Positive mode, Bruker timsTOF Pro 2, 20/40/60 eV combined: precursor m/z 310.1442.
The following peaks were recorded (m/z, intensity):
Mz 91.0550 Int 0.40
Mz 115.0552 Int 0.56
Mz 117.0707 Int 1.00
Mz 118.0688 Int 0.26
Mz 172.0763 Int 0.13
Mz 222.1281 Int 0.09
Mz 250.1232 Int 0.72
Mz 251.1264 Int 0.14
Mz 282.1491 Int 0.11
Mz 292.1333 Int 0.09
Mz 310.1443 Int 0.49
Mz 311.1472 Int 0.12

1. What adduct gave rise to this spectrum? [M+H]+
2. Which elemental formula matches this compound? C19H19NO3
3. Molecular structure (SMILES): O=C(O)CCc1ccc(NC(=O)C2(c3ccccc3)CC2)cc1
4. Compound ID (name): 3-[4-(1-phenylcyclopropaneamido)phenyl]propanoic acid
